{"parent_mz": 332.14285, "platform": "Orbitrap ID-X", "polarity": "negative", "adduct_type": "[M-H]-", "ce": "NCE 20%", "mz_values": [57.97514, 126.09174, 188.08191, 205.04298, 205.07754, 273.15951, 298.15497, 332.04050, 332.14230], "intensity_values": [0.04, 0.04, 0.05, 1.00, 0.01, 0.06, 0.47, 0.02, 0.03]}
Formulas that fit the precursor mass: C10H26ClFN5O2P (+1.4 ppm), C19H24ClNO2 (+1.7 ppm), C16H25ClFNO3 (-1.7 ppm), C17H23N3O2S (-2.9 ppm), C10H23N9S2 (-5.0 ppm); 25 CHNOPSFCl formulas within 5 ppm
Top-ranked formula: C17H23N3O2S
Tentative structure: CCC(=O)Nc1cccc(NC(=S)NC(=O)C2CCCCC2)c1
Best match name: N-{[3-(propanoylamino)phenyl]carbamothioyl}cyclohexanecarboxamide
